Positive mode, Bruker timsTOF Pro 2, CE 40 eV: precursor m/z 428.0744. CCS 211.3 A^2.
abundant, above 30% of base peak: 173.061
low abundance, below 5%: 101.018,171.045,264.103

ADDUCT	[M+H]+
NEUTRAL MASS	427.0660
FORMULA	C20H17N3O4S2
PRECURSOR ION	C20H18N3O4S2+
NAME	2-ethyl-N-{4-[(1,3-thiazol-2-yl)sulfamoyl]phenyl}-1-benzofuran-3-carboxamide
SMILES	CCc1oc2ccccc2c1C(=O)Nc1ccc(S(=O)(=O)Nc2nccs2)cc1
